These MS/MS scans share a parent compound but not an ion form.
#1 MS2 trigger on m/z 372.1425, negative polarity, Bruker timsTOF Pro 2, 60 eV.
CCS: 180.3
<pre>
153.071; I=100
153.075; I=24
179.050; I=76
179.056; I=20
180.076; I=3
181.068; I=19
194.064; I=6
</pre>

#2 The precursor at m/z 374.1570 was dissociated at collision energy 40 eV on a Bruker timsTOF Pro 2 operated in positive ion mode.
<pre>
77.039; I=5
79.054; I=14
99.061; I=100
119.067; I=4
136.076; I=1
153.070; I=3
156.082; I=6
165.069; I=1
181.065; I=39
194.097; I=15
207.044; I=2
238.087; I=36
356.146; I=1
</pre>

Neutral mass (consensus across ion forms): 373.1498 from 372.1425 as [M-H]-, 373.1497 from 374.1570 as [M+H]+
1. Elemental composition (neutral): C21H21F2NO3
2. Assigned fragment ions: from the [M-H]- precursor, 179.050 C13H7O-, 153.071 C12H9-
3. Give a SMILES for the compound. C(=O)(c1ccccc1-c1ccccc1C(=O)O)N(C)C1CCC(F)(F)CC1
